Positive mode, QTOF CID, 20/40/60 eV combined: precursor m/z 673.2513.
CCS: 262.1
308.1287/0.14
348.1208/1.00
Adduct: [2M+Na]+
Neutral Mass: 325.1314
Formula: C19H19NO4
Smiles: CC1CCN(C(=O)c2ccc3c(c2)OCCO3)c2c(O)cccc21
